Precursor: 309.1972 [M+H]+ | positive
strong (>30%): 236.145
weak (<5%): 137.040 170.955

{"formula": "C17H25FN2O2", "precursor_ion": "C17H26FN2O2+", "class": "Benzenoids > Benzene and substituted derivatives > Toluenes", "smiles": "Cc1cc(C(=O)N(C)C(CN2CC(O)C2)C(C)C)ccc1F", "name": "CCR2 antagonist 3", "instrument": "Orbitrap ID-X", "collision_energy": "NCE 30%"}
